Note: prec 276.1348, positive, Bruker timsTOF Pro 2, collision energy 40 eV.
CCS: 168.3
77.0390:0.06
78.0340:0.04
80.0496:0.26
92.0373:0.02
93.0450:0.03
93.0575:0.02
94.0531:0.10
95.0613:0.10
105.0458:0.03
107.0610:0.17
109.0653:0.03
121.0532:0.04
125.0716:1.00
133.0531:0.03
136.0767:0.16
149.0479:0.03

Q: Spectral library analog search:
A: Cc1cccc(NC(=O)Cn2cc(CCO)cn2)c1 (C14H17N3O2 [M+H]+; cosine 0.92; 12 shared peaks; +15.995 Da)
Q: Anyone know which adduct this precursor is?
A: [M+H]+
Q: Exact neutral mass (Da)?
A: 275.1270
Q: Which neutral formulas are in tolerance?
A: C14H17N3O3 (+1.9 ppm), C9H17F4N3O2 (+6.7 ppm), C12H14FN7 (-7.1 ppm), C14H20ClF2N (+8.3 ppm); 16 CHNOPSFCl formulas within 10 ppm
Q: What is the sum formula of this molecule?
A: C14H17N3O3
Q: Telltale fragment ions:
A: 77.0390 = phenyl
Q: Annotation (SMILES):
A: COc1ccc(NC(=O)Cn2cc(CCO)cn2)cc1
